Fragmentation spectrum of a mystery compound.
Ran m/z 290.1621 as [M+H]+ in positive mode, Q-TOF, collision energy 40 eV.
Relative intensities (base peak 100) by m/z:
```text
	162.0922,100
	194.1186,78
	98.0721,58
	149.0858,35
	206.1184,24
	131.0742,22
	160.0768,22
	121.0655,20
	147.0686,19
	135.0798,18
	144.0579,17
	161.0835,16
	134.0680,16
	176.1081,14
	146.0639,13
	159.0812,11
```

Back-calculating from [M+H]+, 290.1621 - 1.0073 yields a neutral mass of 289.1548 Da.
Mass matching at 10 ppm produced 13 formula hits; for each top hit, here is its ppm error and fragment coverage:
C11H20FN5O3 -0.7 ppm, 64%
C12H24N3O3P -2.4 ppm, 62%
C14H19N5O2 +3.3 ppm, 97%
C9H20ClN9 +6.2 ppm, 86%
Best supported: C14H19N5O2, mass error +3.3 ppm, RDBE 8.
Main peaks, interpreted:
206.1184 C12H16NO2+, loss of C2H4N4
194.1186 C11H16NO2+, loss of C3H4N4
162.0922 C10H12NO+, loss of C4H8N4O
160.0768 C10H10NO+, loss of C4H10N4O
149.0858 C9H11NO+, loss of C5H9N4O
131.0742 C9H9N+, loss of C5H11N4O2
121.0655 C8H9O+, loss of C6H11N5O
Each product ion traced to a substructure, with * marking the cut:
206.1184 *CN1CCOC(c2cccc(OC)c2)C1
194.1186 *N1CCOC(c2cccc(OC)c2)C1
162.0922 *c1cccc(C2CN(*)CCO2)c1
160.0768 *c1cccc(C2CN(*)CCO2)c1
Final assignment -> 2-(3-methoxyphenyl)-4-[(2-methyl-2H-1,2,3,4-tetrazol-5-yl)methyl]morpholine, C14H19N5O2, n1nc(CN2CCOC(c3cccc(OC)c3)C2)nn1C
